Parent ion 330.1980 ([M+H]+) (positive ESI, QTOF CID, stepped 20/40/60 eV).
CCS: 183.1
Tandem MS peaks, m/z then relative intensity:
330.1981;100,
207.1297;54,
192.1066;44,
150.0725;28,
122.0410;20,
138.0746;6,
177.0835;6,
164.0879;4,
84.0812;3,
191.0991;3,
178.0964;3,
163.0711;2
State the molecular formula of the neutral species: C19H24FN3O. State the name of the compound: 3-{[4-(2-fluorophenyl)-2-methylpiperazin-1-yl]methyl}-4,5,6,7-tetrahydro-1,2-benzoxazole. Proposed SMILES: CC1CN(c2ccccc2F)CCN1Cc1noc2c1CCCC2.
